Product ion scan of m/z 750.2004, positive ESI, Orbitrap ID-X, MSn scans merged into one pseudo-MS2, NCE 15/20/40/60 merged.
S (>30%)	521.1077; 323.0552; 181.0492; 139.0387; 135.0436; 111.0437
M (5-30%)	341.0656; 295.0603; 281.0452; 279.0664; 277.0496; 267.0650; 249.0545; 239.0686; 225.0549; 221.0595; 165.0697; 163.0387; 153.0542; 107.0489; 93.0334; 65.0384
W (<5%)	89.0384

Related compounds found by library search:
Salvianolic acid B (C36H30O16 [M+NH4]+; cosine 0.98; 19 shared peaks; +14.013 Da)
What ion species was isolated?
[M+NH4]+
Suggest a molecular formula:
C37H32O16
Which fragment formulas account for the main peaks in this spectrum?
521.1077 C27H21O11+, 323.0552 C18H11O6+, 181.0492 C9H9O4+
What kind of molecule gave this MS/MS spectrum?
Phenylpropanoids and polyketides > 2-arylbenzofuran flavonoids
Annotated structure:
COC(=O)C(Cc1ccc(O)c(O)c1)OC(=O)C1c2c(C=CC(=O)OC(Cc3ccc(O)c(O)c3)C(=O)O)ccc(O)c2OC1c1ccc(O)c(O)c1
Compound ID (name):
9''-Methyl salvianolate B
